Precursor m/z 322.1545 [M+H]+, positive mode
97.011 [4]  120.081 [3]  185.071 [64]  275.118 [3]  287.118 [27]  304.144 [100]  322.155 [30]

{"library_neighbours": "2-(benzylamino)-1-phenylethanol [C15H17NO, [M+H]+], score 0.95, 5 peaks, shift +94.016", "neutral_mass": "321.1477", "candidate_formulas": "C19H19N3O2 (-1.6 ppm), C11H21ClFN7O (-2.5 ppm), C12H16FN9O (+3.2 ppm); 17 CHNOPSFCl formulas within 5 ppm", "formula": "C19H19N3O2", "fragments": "304.144 C19H18N3O+; 287.118 C19H15N2O+; 185.071 C11H9N2O+", "rdbe": "12", "smiles": "OC(CNCc1cccc(Oc2ncccn2)c1)c1ccccc1", "instrument": "Orbitrap ID-X", "collision_energy": "15% (normalized)"}
